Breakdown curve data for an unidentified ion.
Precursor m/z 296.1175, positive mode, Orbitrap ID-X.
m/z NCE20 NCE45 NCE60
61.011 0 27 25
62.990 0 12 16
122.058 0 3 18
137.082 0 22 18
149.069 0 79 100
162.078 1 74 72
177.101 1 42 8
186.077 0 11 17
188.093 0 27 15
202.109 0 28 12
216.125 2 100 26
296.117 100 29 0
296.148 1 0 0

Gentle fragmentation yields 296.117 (C12H18N5O2S+) as the main ion, while stronger fragmentation makes 149.069 (C6H7N5+) the main ion.
What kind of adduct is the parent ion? [M+H]+. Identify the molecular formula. C12H17N5O2S. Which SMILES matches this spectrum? CCCc1cc(N2CC(S(C)(=O)=O)C2)n2ncnc2n1. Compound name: 3-methanesulfonyl-1-{5-propyl-[1,2,4]triazolo[1,5-a]pyrimidin-7-yl}azetidine.
